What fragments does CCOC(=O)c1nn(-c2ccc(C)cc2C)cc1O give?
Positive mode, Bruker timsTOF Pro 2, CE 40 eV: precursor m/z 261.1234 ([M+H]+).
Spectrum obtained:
STRONG, above 30% of base peak at m/z 132.0815; 215.0821 [C12H11N2O2+]; 117.0578; 105.0704 [C8H9+].
MEDIUM, 5-30% at m/z 131.0730; 160.0763; 130.0653; 77.0387 [C6H5+]; 79.0546; 142.0654; 103.0545 [C8H7+]; 169.0766 [C11H9N2+].
WEAK, below 5% at m/z 172.0634 [C10H8N2O+]; 115.0550; 158.0609 [C10H8NO+]; 173.0475.
